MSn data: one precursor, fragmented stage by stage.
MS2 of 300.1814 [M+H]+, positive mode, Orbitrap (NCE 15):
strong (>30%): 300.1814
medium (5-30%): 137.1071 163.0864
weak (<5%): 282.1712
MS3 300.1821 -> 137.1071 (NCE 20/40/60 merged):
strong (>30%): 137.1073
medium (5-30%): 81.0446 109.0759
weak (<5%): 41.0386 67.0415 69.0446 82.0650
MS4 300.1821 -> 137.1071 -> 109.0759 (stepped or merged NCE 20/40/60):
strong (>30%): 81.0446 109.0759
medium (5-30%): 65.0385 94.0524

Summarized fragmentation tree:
C16H22N5O+ -(C8H9N3O)-> C8H13N2+ -(C2H4)-> C6H9N2+
Neutral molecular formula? C16H21N5O. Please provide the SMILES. CCCc1nccnc1NC(=O)c1cc(C2CC2)nn1CC.
